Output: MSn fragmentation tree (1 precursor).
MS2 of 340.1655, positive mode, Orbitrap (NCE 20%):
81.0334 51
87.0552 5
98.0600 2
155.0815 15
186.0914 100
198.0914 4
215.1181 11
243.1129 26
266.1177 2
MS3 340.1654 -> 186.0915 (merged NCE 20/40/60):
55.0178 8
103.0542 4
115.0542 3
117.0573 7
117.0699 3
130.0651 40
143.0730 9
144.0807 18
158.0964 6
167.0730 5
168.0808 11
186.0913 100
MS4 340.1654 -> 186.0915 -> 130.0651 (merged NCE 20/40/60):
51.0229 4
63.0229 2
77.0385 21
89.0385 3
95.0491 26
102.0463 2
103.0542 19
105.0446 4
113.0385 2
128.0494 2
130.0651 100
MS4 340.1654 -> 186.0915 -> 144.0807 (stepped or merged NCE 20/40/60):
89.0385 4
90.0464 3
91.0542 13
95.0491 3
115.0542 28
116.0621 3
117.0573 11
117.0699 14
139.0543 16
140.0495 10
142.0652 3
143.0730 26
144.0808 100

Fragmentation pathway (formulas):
C19H22N3O3+ -(C7H10N2O2)-> C12H12NO+ -(C3H4O)-> C9H8N+
C19H22N3O3+ -(C7H10N2O2)-> C12H12NO+ -(C2H2O)-> C10H10N+
adduct: [M+H]+
formula: C19H21N3O3
smiles: c1coc(CNC(=O)CNC(=O)CCCc2c[nH]c3ccccc23)c1
